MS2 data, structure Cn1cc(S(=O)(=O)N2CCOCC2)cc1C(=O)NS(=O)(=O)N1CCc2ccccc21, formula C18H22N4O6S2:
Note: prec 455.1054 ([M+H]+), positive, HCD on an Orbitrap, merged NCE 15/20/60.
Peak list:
ms2 <- data.frame(peak_mz = c(86.0597, 96.0441, 108.0442, 117.0571, 118.0648, 119.0726, 144.0110, 172.0062, 182.0269, 225.1023, 231.0797, 240.1132),
  int = c(12, 13, 14, 15, 62, 100, 15, 23, 46, 38, 46, 14),
  label = c("C4H8NO+", NA, "C6H6NO+", "C8H7N+", "C8H8N+", "C8H9N+", "C5H6NO2S+", "C6H6NO3S+", "C8H8NO2S+", NA, "C9H15N2O3S+", NA))
